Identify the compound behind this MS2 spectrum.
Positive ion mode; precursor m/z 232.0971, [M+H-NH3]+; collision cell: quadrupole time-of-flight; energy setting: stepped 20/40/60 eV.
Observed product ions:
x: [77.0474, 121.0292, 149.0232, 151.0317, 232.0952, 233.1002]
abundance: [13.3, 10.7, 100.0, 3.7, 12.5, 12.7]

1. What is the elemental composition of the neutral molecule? C13H16N2O3
2. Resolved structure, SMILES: NC1CCCN(C(=O)c2cccc3c2OCO3)C1
3. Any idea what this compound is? 1-(1,3-dioxaindane-4-carbonyl)piperidin-3-amine
